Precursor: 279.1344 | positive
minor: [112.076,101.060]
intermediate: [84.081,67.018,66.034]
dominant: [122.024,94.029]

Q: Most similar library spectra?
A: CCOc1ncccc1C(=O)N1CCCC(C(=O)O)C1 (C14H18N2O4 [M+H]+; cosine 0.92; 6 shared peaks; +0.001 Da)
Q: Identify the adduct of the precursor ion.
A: [M+H]+
Q: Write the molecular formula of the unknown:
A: C14H18N2O4
Q: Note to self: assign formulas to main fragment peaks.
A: 122.024 C6H4NO2+, 101.060 C5H9O2+, 94.029 C5H4NO+, 84.081 C5H10N+, 67.018 C4H3O+, 66.034 C4H4N+
Q: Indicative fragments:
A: 84.081 = tetrahydropyridinium (piperidine type)
Q: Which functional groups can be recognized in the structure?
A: ester; amide; pyridine; piperidine
Q: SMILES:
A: CCOC(=O)C1CCCN(C(=O)c2cccnc2O)C1
Q: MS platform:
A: Bruker timsTOF Pro 2
Q: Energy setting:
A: 60 eV
Q: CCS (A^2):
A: 161.1
